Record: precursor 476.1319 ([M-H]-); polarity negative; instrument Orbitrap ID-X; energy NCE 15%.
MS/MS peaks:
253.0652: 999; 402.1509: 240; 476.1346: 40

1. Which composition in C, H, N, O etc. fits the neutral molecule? C22H27N3O5S2
2. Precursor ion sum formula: C22H26N3O5S2-
3. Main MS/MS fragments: 253.0652 C11H13N2O3S-
4. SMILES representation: CCCCN1C(SCC(=O)NCc2cccc(OC)c2OC)=NS(=O)(=O)c2ccccc21
